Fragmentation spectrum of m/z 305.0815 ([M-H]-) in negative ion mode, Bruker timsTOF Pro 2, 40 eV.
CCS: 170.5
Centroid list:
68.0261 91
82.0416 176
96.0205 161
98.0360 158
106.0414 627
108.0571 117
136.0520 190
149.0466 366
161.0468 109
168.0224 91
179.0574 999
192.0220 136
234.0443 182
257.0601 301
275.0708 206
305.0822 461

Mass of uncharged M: 306.0884. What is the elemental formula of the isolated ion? C14H14ClN4O2-. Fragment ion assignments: 275.0708 C13H12ClN4O-, 257.0601 C13H10ClN4-, 179.0574 C7H7N4O2-, 149.0466 C6H5N4O-, 136.0520 C6H6N3O-, 106.0414 C5H4N3-, 96.0205 C3H2N3O-, 82.0416 C3H4N3-. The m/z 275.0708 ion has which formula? C13H12ClN4O-. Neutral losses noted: CH2O (formaldehyde) to 275.0708. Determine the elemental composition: C14H15ClN4O2. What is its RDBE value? 9. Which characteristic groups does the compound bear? amide, benzene ring, aryl chloride. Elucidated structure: Cc1ccc(Cl)cc1C(=O)NC1CCOC1c1ncn[nH]1. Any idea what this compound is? 5-chloro-2-methyl-N-[(2R,3S)-2-(1H-1,2,4-triazol-5-yl)oxolan-3-yl]benzamide.
